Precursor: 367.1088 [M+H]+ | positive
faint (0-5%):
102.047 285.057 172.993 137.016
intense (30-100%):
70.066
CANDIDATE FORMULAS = C17H20Cl2N4O (+0.3 ppm), C10H21F3N4O3S2 (+2.2 ppm), C14H21Cl2FN4O2 (-2.8 ppm), C18H23ClN2S2 (+6.6 ppm), C10H23ClN2O10 (-7.1 ppm); 131 CHNOPSFCl formulas within 10 ppm
FORMULA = C17H20Cl2N4O
PRECURSOR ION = C17H21Cl2N4O+
FRAGMENTS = 285.057 C13H15Cl2N2O+; 172.993 C8H7Cl2+; 137.016 C8H6Cl+; 102.047 C8H6+; 70.066 C4H8N+
SMILES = CC(NC(=O)N1CCCC1c1cnn(C)c1)c1ccc(Cl)cc1Cl
INSTRUMENT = Bruker timsTOF Pro 2
COLLISION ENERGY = 20/40/60 eV combined
CCS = 257.8
